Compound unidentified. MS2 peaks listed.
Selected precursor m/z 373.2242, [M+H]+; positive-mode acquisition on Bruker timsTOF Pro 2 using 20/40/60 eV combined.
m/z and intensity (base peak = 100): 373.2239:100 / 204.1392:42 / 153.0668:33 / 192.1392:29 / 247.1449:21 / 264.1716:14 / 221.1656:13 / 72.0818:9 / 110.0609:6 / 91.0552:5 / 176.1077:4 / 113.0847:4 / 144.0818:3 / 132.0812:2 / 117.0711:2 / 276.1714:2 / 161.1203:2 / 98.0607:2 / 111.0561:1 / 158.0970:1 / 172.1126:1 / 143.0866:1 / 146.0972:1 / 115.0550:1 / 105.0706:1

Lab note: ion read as [M+H]+, so M = 373.2242 - 1.0073 = 372.2169 Da.
Entry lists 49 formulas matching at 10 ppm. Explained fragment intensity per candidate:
C13H28N10OS +0.3 ppm, 100%
C20H28N4O3 +2.1 ppm, 100%
C14H29N8O2P +4.9 ppm, 100%
Tied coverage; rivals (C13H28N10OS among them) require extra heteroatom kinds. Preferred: C20H28N4O3, +2.1 ppm, RDBE 9.
Interpretation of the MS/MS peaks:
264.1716 C14H22N3O2+, loss of C6H7NO
247.1449 C14H19N2O2+, loss of C6H10N2O
204.1392 C13H18NO+, loss of C7H11N3O2
192.1392 C12H18NO+, loss of C8H11N3O2
153.0668 C7H9N2O2+, loss of C13H20N2O
Result: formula C20H28N4O3, SMILES CCN1CCOC(CNC(=O)NCc2c(C)noc2C)C1c1ccccc1
